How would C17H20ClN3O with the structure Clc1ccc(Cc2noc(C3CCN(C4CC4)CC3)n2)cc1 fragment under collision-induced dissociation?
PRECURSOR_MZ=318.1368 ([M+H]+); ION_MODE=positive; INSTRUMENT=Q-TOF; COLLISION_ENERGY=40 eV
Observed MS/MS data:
m/z=82.066 ab=126
m/z=96.081 ab=129
m/z=122.097 ab=143
m/z=124.113 ab=398
m/z=125.016 ab=1000
m/z=134.097 ab=130
m/z=152.108 ab=492
